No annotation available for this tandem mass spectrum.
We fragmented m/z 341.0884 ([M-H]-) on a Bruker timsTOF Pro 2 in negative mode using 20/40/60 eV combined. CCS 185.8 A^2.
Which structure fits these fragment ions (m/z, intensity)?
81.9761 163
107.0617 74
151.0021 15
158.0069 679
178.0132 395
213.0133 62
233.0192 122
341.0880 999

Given [M-H]-, one obtains M = 341.0884 + 1.0073 = 342.0957 Da.
88 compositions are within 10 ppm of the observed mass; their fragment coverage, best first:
C14H16F2N4O2S -1.5 ppm, 100%
C17H15FN4OS +1.8 ppm, 100%
C15H20FN2O2PS -3.0 ppm, 100%
C9H20ClN6O4P -4.5 ppm, 100%
Coverage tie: C17H15FN4OS and C14H16F2N4O2S. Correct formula C17H15FN4OS, mass error +1.8 ppm, RDBE 12.
So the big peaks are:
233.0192 C11H6FN2OS-, loss of C6H8N2
178.0132 C9H5FNS-, loss of C8H9N3O
158.0069 C9H4NS-, loss of C8H10FN3O
107.0617 C6H7N2-, loss of C11H7FN2OS
81.9761 C3NS-, loss of C14H14FN3O
Fragment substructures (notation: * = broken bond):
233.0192 *C(=O)NCc1nc(-c2ccccc2F)cs1
178.0132 *c1nc(-c2ccccc2F)cs1
158.0069 *c1nc(-c2ccccc2*)cs1
107.0617 *c1cnc(C)nc1C
In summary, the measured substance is Cc1ncc(C(=O)NCc2nc(-c3ccccc3F)cs2)c(C)n1, of composition C17H15FN4OS.
